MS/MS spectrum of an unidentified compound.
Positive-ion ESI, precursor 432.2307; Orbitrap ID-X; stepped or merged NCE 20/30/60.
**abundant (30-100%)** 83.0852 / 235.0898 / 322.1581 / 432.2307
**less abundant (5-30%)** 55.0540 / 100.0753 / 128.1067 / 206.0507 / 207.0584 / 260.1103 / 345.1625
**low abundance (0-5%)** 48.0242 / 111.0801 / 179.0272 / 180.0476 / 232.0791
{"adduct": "[M+H]+", "formula": "C23H33N3O3S", "smiles": "CCOc1cccc2sc(N(CCCN3CCOCC3)C(=O)C3CCCCC3)nc12"}
